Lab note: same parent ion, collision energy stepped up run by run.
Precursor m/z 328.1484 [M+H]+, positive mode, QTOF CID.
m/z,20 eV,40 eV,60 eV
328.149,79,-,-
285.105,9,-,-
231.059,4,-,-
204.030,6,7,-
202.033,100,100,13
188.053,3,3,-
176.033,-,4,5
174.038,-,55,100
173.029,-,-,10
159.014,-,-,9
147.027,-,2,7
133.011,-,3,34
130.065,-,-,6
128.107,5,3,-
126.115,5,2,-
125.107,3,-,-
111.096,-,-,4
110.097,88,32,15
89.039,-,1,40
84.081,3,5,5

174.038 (C10H8NS+) becomes the base peak at high energy, while 202.033 (C11H8NOS+) holds that role at low energy.
Main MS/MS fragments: 202.033 C11H8NOS+, 174.038 C10H8NS+, 110.097 C7H12N+, 89.039 C7H5+. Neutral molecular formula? C18H21N3OS. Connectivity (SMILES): Cc1nc(-c2ccc(C(=O)N3CC(N4CCCC4)C3)cc2)cs1. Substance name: 2-methyl-4-{4-[3-(pyrrolidin-1-yl)azetidine-1-carbonyl]phenyl}-1,3-thiazole.
